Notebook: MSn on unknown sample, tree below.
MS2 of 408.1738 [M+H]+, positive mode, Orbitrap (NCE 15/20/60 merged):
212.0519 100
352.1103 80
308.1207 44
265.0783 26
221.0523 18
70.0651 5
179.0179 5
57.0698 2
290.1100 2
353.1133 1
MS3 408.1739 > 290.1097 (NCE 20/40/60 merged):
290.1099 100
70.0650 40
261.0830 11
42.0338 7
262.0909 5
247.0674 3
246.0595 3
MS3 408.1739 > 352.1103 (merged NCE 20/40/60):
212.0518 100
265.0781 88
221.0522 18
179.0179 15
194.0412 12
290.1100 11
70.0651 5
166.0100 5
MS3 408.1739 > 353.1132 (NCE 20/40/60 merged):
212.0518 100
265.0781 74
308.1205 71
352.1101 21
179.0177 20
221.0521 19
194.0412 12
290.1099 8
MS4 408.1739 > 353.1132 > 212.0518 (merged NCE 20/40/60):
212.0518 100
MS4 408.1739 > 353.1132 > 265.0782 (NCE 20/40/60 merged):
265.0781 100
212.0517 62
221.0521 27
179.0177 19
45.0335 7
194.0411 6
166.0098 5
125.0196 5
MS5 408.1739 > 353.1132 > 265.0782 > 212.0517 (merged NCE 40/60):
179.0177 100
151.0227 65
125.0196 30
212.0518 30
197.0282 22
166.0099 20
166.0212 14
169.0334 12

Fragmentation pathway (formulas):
C20H24F2N3O4+ -(C5H10O3)-> C15H14F2N3O+
C20H24F2N3O4+ -(C4H8)-> C16H16F2N3O4+
Q: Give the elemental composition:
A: C20H23F2N3O4
Q: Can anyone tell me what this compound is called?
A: tert-butyl 4-(6,8-difluoro-4-methoxyquinoline-2-carbonyl)piperazine-1-carboxylate
Q: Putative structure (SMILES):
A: COc1cc(C(=O)N2CCN(C(=O)OC(C)(C)C)CC2)nc2c(F)cc(F)cc12
